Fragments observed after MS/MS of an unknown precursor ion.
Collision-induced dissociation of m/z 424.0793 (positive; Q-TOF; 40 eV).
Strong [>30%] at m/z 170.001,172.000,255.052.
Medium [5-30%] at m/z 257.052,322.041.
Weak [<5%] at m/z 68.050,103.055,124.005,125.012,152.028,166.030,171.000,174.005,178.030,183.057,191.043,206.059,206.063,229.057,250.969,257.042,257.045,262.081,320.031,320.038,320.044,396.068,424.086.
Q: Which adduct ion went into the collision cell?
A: [M+Na]+
Q: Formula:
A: C18H16ClN5O4
Q: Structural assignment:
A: O=[N+]([O-])c1ccc(Cl)c(CN(C)C(=O)CCn2nnc3ccccc3c2=O)c1
